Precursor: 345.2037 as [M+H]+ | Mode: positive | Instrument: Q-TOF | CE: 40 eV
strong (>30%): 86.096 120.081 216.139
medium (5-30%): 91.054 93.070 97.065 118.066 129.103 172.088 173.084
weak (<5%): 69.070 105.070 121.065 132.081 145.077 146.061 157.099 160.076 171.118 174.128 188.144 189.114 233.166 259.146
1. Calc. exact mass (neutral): 344.1961
2. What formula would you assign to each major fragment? 216.139 C14H18NO+; 129.103 C6H13N2O+; 120.081 C8H10N+; 118.066 C8H8N+; 86.096 C5H12N+
3. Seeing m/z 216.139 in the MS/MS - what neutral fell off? C3H7N5O
4. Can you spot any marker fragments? 91.054 = benzyl/tropylium, 86.096 = leucine/isoleucine immonium
5. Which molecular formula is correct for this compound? C17H24N6O2
6. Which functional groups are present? amide, urea, benzene ring
7. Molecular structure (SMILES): CC(C)CC(NC(N)=O)C(=O)NCc1ccc(Cn2cncn2)cc1
